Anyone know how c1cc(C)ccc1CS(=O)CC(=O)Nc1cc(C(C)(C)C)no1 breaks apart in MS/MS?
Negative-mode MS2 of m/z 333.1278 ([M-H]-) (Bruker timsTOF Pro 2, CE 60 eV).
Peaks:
139.0873:100 138.0792:35 123.0544:5 123.0191:4 108.0820:42 83.0245:8 82.0164:8 65.9980:6
CCS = 189.4
